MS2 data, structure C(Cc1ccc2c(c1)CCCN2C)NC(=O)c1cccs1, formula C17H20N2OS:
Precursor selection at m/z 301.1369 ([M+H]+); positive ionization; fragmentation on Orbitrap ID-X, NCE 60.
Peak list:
dominant, 30-100% at m/z 174.128 159.104 146.096.
intermediate, 5-30% at m/z 158.097 110.990.
minor, 0-5% at m/z 172.112 144.081 131.073.
